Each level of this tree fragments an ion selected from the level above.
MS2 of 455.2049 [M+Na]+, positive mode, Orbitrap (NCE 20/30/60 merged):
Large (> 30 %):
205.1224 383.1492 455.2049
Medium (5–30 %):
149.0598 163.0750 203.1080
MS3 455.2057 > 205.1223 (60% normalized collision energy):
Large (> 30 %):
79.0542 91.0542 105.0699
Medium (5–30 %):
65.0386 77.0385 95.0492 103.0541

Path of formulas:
C24H32NaO7+ -(C11H15NaO5)-> C13H17O2+
Question: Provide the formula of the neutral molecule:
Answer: C24H32O7
Question: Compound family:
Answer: Hydrolyzable tannins
Question: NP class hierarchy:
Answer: Shikimates and Phenylpropanoids; Lignans; Dibenzocyclooctadienes lignans
Question: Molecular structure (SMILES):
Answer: COc1cc2c(c(OC)c1OC)-c1c(cc(OC)c(OC)c1OC)CC(C)(O)C(C)C2
Question: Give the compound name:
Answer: Schisandrin
